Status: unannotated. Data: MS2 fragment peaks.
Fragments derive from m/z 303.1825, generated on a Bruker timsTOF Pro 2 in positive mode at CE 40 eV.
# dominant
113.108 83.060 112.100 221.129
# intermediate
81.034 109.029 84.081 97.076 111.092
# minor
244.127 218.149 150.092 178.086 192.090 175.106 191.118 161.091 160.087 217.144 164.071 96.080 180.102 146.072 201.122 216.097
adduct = [M+H]+
formula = C16H22N4O2
smiles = CCN1CCN(C(=O)Cc2ccoc2)CC1c1nccn1C
